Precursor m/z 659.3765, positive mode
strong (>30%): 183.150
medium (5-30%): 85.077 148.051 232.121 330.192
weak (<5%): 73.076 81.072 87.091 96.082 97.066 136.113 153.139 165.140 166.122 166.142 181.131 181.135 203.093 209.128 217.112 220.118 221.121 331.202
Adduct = [2M+H]+
Formula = C17H23N5O2
Rdbe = 9
Smiles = c1ccc(-c2noc(CN3CCNCCC34CCOCC4)n2)nc1
Name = 7-{[3-(pyridin-2-yl)-1,2,4-oxadiazol-5-yl]methyl}-3-oxa-7,10-diazaspiro[5.6]dodecane
Instrument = Bruker timsTOF Pro 2
Collision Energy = 60 eV
Ccs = 247.3
